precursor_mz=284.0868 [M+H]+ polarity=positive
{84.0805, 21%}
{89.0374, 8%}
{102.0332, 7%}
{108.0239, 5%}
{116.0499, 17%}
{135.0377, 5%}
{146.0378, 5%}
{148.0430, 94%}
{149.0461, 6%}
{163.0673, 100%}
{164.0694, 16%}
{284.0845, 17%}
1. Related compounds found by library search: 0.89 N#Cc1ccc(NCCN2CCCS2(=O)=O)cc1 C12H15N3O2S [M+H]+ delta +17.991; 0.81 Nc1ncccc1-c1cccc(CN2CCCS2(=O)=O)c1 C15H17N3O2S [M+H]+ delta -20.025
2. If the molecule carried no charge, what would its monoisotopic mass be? 283.0791
3. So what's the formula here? C12H14FN3O2S
4. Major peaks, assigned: 163.0673 C9H8FN2+, 148.0430 C5H10NO2S+, 84.0805 C5H10N+
5. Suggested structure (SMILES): N#Cc1ccc(NCCN2CCCS2(=O)=O)c(F)c1
6. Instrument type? Bruker timsTOF Pro 2
7. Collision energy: 20/40/60 eV combined
8. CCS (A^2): 162.6
